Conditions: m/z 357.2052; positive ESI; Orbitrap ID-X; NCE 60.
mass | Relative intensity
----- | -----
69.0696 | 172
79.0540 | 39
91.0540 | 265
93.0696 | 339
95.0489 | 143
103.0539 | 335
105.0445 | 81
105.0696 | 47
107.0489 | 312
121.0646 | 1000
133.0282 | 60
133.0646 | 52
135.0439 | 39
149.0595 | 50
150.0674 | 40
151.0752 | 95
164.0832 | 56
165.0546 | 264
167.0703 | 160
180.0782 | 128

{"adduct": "[M+H]+", "formula": "C22H28O4", "fragments": "121.0646 C8H9O+; 107.0489 C7H7O+; 103.0539 C8H7+; 93.0696 C7H9+; 91.0540 C7H7+", "groups": "methoxy, benzene ring, prenyl", "smiles": "COc1cc(CCc2ccc(OCC=C(C)C)cc2)cc(OC)c1OC"}
